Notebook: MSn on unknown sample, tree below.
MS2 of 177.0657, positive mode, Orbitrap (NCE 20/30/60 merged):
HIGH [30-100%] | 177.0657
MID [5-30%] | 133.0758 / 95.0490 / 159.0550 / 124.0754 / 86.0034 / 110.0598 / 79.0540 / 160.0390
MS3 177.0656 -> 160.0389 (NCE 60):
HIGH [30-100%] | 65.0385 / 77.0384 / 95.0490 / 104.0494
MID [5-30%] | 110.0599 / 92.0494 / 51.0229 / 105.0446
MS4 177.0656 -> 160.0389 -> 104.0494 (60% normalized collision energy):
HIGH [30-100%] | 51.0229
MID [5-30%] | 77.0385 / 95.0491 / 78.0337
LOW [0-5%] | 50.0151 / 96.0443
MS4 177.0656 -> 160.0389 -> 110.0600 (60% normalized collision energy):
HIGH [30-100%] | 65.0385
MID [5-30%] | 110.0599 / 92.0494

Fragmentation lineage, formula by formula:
C9H9N2O2+ -(H3N)-> C9H6NO2+ -(C2O2)-> C7H6N+
Adduct: [M+H]+
Formula: C9H8N2O2
Smiles: c1c(C)ccn2ncc(C(=O)O)c12
Name: 5-methylpyrazolo[1,5-a]pyridine-3-carboxylic acid
